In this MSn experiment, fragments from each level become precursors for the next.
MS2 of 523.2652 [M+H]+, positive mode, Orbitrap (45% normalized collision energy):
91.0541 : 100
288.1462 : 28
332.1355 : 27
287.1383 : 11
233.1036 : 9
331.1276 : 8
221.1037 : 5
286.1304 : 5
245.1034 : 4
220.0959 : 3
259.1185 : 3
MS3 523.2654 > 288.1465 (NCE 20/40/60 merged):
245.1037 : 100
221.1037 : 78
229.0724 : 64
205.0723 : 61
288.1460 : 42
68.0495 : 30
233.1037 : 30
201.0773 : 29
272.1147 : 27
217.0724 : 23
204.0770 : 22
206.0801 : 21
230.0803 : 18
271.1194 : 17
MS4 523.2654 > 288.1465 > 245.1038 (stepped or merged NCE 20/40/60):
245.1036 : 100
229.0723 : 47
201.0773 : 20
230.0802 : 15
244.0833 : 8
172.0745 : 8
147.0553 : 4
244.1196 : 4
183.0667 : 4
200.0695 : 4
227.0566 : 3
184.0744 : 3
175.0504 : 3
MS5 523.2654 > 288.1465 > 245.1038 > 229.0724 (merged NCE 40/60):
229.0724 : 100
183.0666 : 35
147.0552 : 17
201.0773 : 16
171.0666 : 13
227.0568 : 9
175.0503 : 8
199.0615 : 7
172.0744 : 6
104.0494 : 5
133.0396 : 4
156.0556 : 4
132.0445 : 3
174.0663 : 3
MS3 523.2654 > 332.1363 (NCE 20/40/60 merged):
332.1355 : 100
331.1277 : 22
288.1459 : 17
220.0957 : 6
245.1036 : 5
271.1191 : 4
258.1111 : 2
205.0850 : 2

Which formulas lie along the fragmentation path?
C27H35N6O5+ -(C13H17NO3)-> C14H18N5O2+ -(C2H5N)-> C12H13N4O2+ -(CH4)-> C11H9N4O2+
C27H35N6O5+ -(C12H17NO)-> C15H18N5O4+
1. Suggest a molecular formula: C27H34N6O5
2. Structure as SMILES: COc1cc2nc(N3CCN(C(=O)OCc4ccccc4)C(C(=O)NC(C)(C)C)C3)nc(N)c2cc1OC
